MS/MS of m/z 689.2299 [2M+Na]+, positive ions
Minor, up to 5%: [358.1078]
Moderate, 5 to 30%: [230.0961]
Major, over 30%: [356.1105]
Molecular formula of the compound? C18H20FNO2S
Instrument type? Bruker timsTOF Pro 2
Energy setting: stepped 20/40/60 eV
CCS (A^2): 261.2
